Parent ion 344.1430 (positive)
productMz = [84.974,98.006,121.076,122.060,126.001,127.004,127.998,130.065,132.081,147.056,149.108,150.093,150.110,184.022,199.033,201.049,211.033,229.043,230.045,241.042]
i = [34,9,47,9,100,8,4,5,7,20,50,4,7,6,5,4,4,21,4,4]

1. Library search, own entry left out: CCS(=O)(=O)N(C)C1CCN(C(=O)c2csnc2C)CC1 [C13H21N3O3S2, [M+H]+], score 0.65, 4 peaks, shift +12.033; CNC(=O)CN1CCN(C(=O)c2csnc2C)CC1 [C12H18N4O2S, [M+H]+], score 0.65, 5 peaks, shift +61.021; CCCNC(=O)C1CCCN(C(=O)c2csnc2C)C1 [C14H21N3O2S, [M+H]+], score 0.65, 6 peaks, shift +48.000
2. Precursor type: [M+H]+
3. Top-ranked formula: C18H21N3O2S
4. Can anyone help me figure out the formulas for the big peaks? 229.043 C12H9N2OS+, 201.049 C11H9N2S+, 199.033 C11H7N2S+, 149.108 C9H13N2+, 132.081 C9H10N+, 130.065 C9H8N+, 126.001 C5H4NOS+, 98.006 C4H4NS+
5. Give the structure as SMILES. c1ccc(NC(=O)C(C)C)c2c1N(C(=O)c1csnc1C)CCC2
6. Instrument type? Bruker timsTOF Pro 2
7. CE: 60 eV
8. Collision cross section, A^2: 180.7
